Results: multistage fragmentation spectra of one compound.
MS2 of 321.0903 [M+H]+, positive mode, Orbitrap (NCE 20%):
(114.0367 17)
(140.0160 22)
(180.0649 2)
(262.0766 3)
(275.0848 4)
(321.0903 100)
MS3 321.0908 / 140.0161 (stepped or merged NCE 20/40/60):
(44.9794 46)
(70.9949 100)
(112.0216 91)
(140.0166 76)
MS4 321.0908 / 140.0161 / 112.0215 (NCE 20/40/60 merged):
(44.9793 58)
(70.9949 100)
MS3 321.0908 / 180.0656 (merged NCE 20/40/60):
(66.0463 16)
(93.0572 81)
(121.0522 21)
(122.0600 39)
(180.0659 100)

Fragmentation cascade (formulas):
C15H17N2O4S+, minus C9H11NO3 gives C6H6NOS+, minus CO gives C5H6NS+
C15H17N2O4S+, minus C6H7NOS gives C9H10NO3+
Molecular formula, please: C15H16N2O4S
Canonical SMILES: O=C(Nc1ccc(OCC(=O)O)cc1C)c1sc(C)nc1C
